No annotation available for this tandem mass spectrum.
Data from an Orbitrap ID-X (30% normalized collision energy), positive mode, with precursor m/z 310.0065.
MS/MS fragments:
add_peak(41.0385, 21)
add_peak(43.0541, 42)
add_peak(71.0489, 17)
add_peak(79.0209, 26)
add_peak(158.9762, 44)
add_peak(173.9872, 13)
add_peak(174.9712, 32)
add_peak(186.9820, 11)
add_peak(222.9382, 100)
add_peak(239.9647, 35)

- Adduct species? [M+H]+
- PRECURSOR_FORMULA: C11H14Cl2NO3S+
- MS2 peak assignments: 239.9647 C7H8Cl2NO2S+, 222.9382 C7H5Cl2O2S+, 158.9762 C7H5Cl2+, 43.0541 C3H7+, 41.0385 C3H5+
- What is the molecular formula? C11H13Cl2NO3S
- How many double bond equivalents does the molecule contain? 5
- Which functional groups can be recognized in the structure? amide; sulfonamide; benzene ring; aryl chloride
- In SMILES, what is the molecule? Cc1ccc(Cl)c(S(=O)(=O)NC(=O)C(C)C)c1Cl
